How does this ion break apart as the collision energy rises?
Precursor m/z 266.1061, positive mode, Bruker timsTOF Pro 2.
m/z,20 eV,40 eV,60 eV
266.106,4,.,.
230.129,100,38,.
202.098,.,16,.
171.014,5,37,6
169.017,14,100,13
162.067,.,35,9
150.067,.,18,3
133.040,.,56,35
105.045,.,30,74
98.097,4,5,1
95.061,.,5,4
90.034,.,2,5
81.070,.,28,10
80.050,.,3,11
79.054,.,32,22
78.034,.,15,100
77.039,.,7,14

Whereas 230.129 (C13H16N3O+) is the most intense fragment under gentle conditions, 78.034 (C5H4N+) prevails under harsh ones.
Give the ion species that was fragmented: [M+H]+. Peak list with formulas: 230.129 C13H16N3O+, 202.098 C11H12N3O+, 169.017 C7H6ClN2O+, 162.067 C8H8N3O+, 150.067 C7H8N3O+, 133.040 C7H5N2O+, 105.045 C6H5N2+, 81.070 C6H9+. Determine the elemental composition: C13H16ClN3O. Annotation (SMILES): Cc1c(Cl)cncc1NC(=O)N1CCCC2CC21.
